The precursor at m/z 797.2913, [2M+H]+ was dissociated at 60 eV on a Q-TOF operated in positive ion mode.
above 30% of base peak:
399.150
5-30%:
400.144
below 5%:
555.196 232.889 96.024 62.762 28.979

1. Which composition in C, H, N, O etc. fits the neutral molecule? C20H22N4O3S
2. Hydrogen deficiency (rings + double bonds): 12
3. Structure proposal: CC(C)CC(=O)Nc1ccc(Nc2ncnc3ccc(S(C)(=O)=O)cc23)cc1
